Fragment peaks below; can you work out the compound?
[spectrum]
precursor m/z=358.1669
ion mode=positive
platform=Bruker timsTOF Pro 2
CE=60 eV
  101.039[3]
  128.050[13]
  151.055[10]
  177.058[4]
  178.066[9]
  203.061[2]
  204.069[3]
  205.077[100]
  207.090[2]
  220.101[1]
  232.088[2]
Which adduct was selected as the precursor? [M+H]+. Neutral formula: C21H19N5O. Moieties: amide; benzene ring; pyridine; pyrazole. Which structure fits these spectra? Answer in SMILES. CC(Cn1cccn1)NC(=O)c1cc(-c2cccnc2)nc2ccccc12.
